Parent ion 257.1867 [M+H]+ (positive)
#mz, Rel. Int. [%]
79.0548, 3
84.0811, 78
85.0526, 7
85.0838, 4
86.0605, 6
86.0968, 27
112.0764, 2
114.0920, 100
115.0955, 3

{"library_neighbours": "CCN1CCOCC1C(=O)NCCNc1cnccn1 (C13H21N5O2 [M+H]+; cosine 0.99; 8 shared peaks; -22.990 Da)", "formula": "C13H24N2O3", "precursor_ion": "C13H25N2O3+", "fragments": "114.0920 C6H12NO+; 86.0968 C5H12N+; 84.0811 C5H10N+", "smiles": "CCN1CCOCC1C(=O)NCC1(CCO)CC1", "name": "4-ethyl-N-{[1-(2-hydroxyethyl)cyclopropyl]methyl}morpholine-3-carboxamide", "instrument": "Bruker timsTOF Pro 2", "collision_energy": "60 eV"}
